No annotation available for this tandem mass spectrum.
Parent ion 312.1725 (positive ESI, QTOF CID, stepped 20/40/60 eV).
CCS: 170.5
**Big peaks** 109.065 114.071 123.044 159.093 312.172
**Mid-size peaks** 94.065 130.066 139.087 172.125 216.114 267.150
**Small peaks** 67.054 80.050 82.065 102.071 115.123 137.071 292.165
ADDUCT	[M+H]+
FORMULA	C15H22FN3O3
SMILES	Cc1cc(C)c(C(=O)N(C)CC2CC(F)CN2CC(N)=O)o1
